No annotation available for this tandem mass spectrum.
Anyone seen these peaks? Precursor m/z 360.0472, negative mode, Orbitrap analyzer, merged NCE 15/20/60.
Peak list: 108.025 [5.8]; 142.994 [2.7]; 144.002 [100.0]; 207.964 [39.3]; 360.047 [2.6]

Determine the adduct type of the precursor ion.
[M-H]-
Elemental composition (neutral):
C15H17ClFNO4S
Structure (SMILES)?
CCOC(=O)C1=CCCCC1S(=O)(=O)Nc1ccc(F)cc1Cl
